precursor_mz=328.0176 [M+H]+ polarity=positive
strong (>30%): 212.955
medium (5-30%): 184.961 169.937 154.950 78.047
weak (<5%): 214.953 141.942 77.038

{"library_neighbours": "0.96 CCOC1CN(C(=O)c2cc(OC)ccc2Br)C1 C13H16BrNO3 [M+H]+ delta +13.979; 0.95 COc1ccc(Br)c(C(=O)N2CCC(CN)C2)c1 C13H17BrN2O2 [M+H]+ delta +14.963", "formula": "C13H14BrNO4", "fragments": "212.955 C8H6BrO2+; 184.961 C7H6BrO+; 169.937 C6H3BrO+; 154.950 C6H4Br+; 78.047 C6H6+", "name": "2-[1-(2-bromo-5-methoxyphenyl)-N-cyclopropylformamido]acetic acid", "smiles": "COc1ccc(Br)c(C(=O)N(CC(=O)O)C2CC2)c1", "instrument": "Bruker timsTOF Pro 2", "collision_energy": "20/40/60 eV combined", "ccs": "159.2"}
